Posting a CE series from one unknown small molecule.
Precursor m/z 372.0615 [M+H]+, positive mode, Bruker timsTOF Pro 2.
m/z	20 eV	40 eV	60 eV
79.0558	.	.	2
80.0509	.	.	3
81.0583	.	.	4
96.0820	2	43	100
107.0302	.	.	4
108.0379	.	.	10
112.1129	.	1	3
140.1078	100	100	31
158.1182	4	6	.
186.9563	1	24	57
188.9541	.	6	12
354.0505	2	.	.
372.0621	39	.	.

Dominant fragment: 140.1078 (C8H14NO+) at low energy, 96.0820 (C6H10N+) at high energy.
Question: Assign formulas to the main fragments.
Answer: 186.9563 C7H5BrF+; 140.1078 C8H14NO+; 108.0379 C7H5F+; 96.0820 C6H10N+
Question: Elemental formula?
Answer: C16H19BrFNO3
Question: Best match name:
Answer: 3-{1-[2-(3-bromo-4-fluorophenyl)acetyl]piperidin-3-yl}propanoic acid
Question: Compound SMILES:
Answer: O=C(O)CCC1CCCN(C(=O)Cc2ccc(F)c(Br)c2)C1
